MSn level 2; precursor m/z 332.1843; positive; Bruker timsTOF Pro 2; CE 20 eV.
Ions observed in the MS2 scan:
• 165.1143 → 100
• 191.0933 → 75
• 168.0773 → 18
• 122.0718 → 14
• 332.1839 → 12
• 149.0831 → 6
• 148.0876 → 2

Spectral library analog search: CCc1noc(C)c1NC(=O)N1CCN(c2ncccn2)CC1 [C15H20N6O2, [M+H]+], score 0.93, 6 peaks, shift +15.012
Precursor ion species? [M+H]+
Assigned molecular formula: C15H21N7O2
2D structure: C1CN(c2ncccn2)CCN1C(=O)Nc1cnn(CCOC)c1
